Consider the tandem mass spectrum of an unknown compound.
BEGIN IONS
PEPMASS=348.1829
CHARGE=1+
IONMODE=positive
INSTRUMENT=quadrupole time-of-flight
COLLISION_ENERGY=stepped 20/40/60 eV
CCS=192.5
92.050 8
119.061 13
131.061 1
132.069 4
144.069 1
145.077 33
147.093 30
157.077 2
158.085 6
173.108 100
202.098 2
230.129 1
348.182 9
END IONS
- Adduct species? [M+H]+
- Candidate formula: C20H21N5O
- Deduced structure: CCn1c(C(C)NCC(=O)Nc2ccc(C#N)cc2)nc2ccccc21
